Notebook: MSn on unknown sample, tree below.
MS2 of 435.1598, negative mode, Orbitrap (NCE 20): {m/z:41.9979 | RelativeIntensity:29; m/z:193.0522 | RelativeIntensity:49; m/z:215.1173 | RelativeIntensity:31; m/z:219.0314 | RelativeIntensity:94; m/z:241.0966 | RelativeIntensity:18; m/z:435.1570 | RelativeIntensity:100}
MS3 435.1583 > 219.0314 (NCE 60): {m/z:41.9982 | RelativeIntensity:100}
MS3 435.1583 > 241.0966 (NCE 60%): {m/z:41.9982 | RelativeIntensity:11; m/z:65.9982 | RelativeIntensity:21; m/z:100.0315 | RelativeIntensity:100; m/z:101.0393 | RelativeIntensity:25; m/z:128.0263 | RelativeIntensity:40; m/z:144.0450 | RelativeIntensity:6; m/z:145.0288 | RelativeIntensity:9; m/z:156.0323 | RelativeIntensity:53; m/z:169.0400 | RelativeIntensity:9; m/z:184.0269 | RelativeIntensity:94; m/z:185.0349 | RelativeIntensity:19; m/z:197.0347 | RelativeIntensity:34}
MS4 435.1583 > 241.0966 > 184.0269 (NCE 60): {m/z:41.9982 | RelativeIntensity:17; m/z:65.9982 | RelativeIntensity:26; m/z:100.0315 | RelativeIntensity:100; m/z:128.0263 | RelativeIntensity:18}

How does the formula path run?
C24H24ClN4O2- -(C10H11ClN2)-> C14H13N2O2- -(C4H9)-> C10H4N2O2-
Q: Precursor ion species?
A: [M-H]-
Q: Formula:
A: C24H25ClN4O2
Q: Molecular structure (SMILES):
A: CC(C)Cn1nc(CC(=O)NCCc2c[nH]c3ccc(Cl)cc23)c2ccccc2c1=O
